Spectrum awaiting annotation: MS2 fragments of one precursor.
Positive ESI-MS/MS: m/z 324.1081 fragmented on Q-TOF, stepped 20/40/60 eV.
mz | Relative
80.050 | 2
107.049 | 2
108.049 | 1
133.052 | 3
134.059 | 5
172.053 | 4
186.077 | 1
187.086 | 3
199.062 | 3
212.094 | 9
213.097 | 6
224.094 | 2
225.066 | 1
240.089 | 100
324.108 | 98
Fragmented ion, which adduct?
[M+H]+
neutral_monoisotopic_mass:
323.0994
Which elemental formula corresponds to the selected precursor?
C14H13F3N5O+
Which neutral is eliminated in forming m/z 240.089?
C2H3F3
What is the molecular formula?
C14H12F3N5O
Total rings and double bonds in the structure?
10
What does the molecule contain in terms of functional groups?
aniline nitrogen; benzene ring; imidazole; pyrimidine; trifluoromethyl
Give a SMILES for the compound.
n1cn(C)c2ncnc(Nc3cccc(OCC(F)(F)F)c3)c12
